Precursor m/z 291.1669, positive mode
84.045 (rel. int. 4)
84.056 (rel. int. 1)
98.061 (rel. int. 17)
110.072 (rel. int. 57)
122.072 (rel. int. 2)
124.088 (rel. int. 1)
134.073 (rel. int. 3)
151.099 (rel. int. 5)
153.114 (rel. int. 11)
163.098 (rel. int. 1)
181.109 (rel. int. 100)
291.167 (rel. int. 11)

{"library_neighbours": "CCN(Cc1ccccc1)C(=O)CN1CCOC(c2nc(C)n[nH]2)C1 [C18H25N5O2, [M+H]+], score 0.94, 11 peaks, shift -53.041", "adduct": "[M+H]+", "formula": "C12H18N8O", "rdbe": "8", "smiles": "C1C(c2nc(C)n[nH]2)OCCN1Cc1nnnn1C1CC1", "instrument": "Bruker timsTOF Pro 2", "collision_energy": "20/40/60 eV combined", "ccs": "164.6"}
